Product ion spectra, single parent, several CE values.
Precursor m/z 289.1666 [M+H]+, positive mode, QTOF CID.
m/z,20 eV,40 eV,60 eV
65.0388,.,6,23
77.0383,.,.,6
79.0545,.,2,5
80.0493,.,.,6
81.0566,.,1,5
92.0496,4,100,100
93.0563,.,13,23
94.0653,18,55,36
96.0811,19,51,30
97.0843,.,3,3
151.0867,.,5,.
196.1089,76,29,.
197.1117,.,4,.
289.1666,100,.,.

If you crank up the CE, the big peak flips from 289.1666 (C15H21N4O2+) to 92.0496 (C6H6N+).
fragments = 196.1089 C9H14N3O2+; 96.0811 C6H10N+; 94.0653 C6H8N+; 92.0496 C6H6N+; 65.0388 C5H5+
formula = C15H20N4O2
smiles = O=C1CNC(=O)N1CC1CCCN(Cc2cccnc2)C1
